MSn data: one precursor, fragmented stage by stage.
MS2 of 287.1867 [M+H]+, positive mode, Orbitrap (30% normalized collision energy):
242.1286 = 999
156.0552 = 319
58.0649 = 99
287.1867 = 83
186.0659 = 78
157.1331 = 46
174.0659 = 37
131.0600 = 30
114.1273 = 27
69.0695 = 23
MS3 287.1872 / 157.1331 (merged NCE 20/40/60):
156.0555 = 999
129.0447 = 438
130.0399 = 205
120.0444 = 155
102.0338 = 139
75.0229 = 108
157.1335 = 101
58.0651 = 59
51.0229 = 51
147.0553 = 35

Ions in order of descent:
C16H23N4O+, minus C8H6N2 gives C8H17N2O+
Give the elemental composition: C16H22N4O. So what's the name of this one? N-[1-(dimethylamino)-3-methylbutan-2-yl]phthalazine-1-carboxamide. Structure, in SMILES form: CC(C)C(CN(C)C)NC(=O)c1nncc2ccccc12.
